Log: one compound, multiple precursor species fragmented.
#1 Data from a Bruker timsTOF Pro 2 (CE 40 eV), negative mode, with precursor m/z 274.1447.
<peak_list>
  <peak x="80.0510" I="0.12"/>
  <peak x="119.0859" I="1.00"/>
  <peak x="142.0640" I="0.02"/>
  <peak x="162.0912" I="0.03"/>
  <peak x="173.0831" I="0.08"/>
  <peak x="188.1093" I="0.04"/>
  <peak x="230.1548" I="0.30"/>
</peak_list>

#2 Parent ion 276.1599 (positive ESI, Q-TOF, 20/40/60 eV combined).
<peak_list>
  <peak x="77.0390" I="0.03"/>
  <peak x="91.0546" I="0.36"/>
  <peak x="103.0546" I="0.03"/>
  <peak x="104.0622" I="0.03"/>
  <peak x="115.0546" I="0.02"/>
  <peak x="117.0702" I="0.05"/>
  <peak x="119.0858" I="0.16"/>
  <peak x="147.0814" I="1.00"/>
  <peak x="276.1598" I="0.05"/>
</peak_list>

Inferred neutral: 275.1520 from 274.1447 as [M-H]-; 275.1526 from 276.1599 as [M+H]+
{"formula": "C16H21NO3", "fragments": "from the [M+H]+ precursor, 147.0814 C10H11O+, 119.0858 C9H11+, 117.0702 C9H9+, 91.0546 C7H7+, 77.0390 C6H5+", "smiles": "CC(C)c1cccc(C(=O)NC(CC2CC2)C(=O)O)c1", "name": "3-cyclopropyl-2-{[3-(propan-2-yl)phenyl]formamido}propanoic acid"}
